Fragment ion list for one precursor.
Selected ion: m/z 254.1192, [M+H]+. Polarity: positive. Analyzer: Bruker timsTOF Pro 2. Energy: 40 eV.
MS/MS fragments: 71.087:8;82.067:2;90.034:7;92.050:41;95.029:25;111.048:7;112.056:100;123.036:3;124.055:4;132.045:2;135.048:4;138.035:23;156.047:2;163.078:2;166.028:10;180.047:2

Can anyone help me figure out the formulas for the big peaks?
112.056 C6H7FN+, 95.029 C6H4F+, 92.050 C6H6N+
Identify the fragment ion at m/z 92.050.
C6H6N+
Assigned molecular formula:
C13H16FNO3
Unsaturation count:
6
Which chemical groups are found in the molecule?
carboxylic acid; amide; benzene ring; aryl fluoride
SMILES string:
CCC(CC)C(=O)Nc1ccc(C(=O)O)cc1F
